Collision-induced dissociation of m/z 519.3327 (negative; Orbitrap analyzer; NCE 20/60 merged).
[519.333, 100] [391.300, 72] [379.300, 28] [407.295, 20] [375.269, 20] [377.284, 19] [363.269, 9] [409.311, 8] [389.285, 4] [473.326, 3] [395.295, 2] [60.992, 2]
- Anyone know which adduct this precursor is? [M-H]-
- So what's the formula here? C30H48O7
- Proposed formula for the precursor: C30H47O7-
- Biosynthetic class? Terpenoids > Triterpenoids > Oleanane triterpenoids
- Which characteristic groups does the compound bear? carboxylic acid; alcohol
- What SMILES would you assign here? O=C(O)C12CCC(C)(C)CC1C1=CCC3C4(C)CC(O)C(O)C(CO)(CO)C4CCC3(C)C1(C)CC2O
- Name: Platicodigenin
- Where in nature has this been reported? Platycodon grandiflorus
